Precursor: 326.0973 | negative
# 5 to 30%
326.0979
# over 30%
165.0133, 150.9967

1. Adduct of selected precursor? [M-H]-
2. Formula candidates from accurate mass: C9H19ClFN7OS (+0.4 ppm), C17H17N3O2S (+1.3 ppm), C9H22ClN7S2 (-6.4 ppm); 56 CHNOPSFCl formulas within 10 ppm
3. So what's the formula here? C17H17N3O2S
4. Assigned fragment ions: 165.0133 C7H5N2OS-, 150.9967 C6H3N2OS-
5. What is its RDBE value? 11
6. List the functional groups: amide; benzene ring; thiophene; pyrimidine
7. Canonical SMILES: CC(CNC(=O)Cn1cnc2ccsc2c1=O)c1ccccc1
8. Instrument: Bruker timsTOF Pro 2
9. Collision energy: 20/40/60 eV combined
10. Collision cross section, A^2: 180.2
